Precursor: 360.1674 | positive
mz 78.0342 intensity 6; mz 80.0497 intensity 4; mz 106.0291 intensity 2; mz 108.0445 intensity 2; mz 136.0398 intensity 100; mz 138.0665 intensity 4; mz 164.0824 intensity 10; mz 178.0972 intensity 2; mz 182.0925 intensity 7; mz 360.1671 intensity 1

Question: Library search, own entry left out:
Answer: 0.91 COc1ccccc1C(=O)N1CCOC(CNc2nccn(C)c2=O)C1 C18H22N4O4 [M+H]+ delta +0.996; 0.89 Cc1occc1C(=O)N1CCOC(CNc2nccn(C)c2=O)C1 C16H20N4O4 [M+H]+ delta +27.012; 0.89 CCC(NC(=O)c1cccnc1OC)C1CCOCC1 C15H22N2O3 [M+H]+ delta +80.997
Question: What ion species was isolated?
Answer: [M+H]+
Question: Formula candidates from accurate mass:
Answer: C17H21N5O4 (+2.1 ppm), C14H28ClF2N3OS (-2.4 ppm), C12H21F4N5O3 (+5.8 ppm), C12H27F2N5OS2 (-6.6 ppm); 59 CHNOPSFCl formulas within 10 ppm
Question: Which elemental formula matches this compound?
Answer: C17H21N5O4
Question: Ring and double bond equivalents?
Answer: 10
Question: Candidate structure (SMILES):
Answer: COc1ncccc1C(=O)N1CCOC(CNc2nccn(C)c2=O)C1
Question: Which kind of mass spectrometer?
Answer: Bruker timsTOF Pro 2
Question: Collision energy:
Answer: 40 eV
Question: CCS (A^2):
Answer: 182.6
